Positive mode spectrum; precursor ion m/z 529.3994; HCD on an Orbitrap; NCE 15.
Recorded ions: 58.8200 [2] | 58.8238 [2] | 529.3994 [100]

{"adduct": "[M]+", "formula": "C32H53N2O4+", "precursor_ion": "C32H53N2O4+"}
